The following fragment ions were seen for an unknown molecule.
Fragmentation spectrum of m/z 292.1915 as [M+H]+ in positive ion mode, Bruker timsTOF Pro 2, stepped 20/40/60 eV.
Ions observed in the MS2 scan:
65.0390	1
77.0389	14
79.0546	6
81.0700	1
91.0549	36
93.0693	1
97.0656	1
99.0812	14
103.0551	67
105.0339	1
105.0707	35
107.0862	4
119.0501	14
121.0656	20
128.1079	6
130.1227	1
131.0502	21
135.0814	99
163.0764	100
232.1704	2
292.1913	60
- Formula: C17H25NO3
- What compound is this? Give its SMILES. COC(=O)C(c1ccccc1C)N(C)CC1CCOCC1
- Known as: methyl 2-{methyl[(oxan-4-yl)methyl]amino}-2-(2-methylphenyl)acetate
